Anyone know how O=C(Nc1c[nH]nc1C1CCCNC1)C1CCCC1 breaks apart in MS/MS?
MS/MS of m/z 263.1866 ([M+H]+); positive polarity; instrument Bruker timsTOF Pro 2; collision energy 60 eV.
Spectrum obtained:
133.0764=0.233 "C8H9N2+"
121.0764=0.583 "C7H9N2+"
106.0652=0.228 "C7H8N+"
96.0811=0.205 "C6H10N+"
96.0562=0.807 "C4H6N3+"
95.0610=0.296 "C5H7N2+"
94.0653=0.263 "C6H8N+"
81.0453=0.621 "C4H5N2+"
79.0546=0.220 "C6H7+"
77.0391=0.213 "C6H5+"
70.0657=0.624 "C4H8N+"
69.0704=1.000 "C5H9+"
Collision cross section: 168.3
